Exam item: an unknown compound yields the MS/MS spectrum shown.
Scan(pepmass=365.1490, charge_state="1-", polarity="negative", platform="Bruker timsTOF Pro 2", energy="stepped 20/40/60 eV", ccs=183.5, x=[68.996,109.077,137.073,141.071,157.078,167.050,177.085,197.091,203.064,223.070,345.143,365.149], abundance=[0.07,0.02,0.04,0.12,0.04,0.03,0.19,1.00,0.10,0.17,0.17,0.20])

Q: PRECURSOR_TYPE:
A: [M-H]-
Q: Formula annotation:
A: C19H21F3N2O2
Q: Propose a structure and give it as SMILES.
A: CC(C)C(NC(=O)Cc1cccc2ccccc12)C(=O)NCC(F)(F)F
